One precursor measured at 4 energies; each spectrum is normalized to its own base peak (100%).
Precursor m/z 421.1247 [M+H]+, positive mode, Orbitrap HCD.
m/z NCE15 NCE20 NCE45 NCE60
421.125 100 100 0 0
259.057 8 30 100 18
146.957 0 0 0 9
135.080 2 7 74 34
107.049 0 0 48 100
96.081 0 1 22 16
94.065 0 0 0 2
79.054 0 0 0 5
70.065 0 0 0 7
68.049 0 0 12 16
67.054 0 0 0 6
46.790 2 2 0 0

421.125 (C20H25N2O4S2+) dominates at low energy and 107.049 (C7H7O+) at high energy.
formula	C20H24N2O4S2
smiles	CCOc1ccc(CC(=O)N2CC3CC2CC3NS(=O)(=O)c2cccs2)cc1
